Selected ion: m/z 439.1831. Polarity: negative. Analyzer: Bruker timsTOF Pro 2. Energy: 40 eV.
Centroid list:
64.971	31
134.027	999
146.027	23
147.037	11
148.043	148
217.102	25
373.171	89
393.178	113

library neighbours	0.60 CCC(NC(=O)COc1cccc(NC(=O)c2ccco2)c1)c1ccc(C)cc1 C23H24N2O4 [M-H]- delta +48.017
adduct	[M+HCOO]-
neutral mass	394.1850
candidate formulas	C16H28F2N4O3S (-0.3 ppm), C16H26ClF3N6 (-2.7 ppm), C19H30N4OS2 (-3.1 ppm), C13H27ClF4N6O (-5.6 ppm), C19H30F3O3P (-9.1 ppm); 95 CHNOPSFCl formulas within 10 ppm
formula	C16H28F2N4O3S
fragments	393.178 C16H27F2N4O3S-; 373.171 C16H26FN4O3S-; 148.043 C5H10NO2S-; 134.027 C4H8NO2S-; 64.971 HO2S-
smiles	O=C(NC1CCN(CC(F)F)C1)N1CCC(S(=O)(=O)N2CCCC2)CC1
